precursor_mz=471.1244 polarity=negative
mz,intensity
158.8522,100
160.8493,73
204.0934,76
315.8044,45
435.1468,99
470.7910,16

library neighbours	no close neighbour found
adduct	[M+Cl]-
formula	C23H21FN4O4
precursor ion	C23H21ClFN4O4-
instrument	Orbitrap ID-X
collision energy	NCE 20
